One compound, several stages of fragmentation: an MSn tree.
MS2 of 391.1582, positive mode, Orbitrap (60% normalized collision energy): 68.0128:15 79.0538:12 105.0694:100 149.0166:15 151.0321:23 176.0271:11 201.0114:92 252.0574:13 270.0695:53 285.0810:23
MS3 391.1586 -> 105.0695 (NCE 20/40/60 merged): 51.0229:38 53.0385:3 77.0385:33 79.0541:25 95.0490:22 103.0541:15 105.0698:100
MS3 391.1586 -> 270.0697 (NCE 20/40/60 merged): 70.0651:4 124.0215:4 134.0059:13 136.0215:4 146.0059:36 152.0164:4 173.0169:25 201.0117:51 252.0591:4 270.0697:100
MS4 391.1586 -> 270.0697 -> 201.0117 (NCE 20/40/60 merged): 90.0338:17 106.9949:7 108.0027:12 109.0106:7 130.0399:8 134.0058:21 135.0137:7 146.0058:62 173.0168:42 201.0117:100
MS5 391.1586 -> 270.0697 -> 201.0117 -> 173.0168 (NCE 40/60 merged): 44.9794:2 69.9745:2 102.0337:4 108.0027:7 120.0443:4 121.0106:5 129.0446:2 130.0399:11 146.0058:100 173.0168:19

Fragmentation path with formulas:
C22H23N4OS+ -(C14H14N4OS)-> C8H9+
C22H23N4OS+ -(C8H11N)-> C14H12N3OS+ -(C4H7N)-> C10H5N2OS+ -(CO)-> C9H5N2S+
{"adduct": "[M+H]+", "formula": "C22H22N4OS", "smiles": "CCCc1[nH]n(-c2nc3ccccc3s2)c(=O)c1C=NCCc1ccccc1"}
